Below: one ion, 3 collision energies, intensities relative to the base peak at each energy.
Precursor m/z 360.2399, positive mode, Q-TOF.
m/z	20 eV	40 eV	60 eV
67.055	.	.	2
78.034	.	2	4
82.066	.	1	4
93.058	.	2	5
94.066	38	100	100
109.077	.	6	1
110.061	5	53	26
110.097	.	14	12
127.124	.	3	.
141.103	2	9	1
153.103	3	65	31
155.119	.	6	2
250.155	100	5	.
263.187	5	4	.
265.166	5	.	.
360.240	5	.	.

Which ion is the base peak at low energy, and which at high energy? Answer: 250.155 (C13H20N3O2+) and 94.066 (C6H8N+), respectively.
Adduct: [M+H]+
Fragments: 250.155 C13H20N3O2+, 153.103 C8H13N2O+, 110.097 C7H12N+, 110.061 C6H8NO+, 94.066 C6H8N+
Formula: C19H29N5O2
Smiles: Cc1nc(CN2CCC(CNC(=O)NCc3ccn(C)c3)CC2)oc1C
